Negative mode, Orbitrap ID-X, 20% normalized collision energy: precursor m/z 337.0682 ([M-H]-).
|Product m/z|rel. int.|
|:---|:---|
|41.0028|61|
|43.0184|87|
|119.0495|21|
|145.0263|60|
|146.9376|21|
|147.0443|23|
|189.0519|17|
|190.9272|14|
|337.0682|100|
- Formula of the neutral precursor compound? C17H13F3O4
- Structure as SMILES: CC(OC(=O)c1ccccc1C(=O)O)c1ccccc1C(F)(F)F
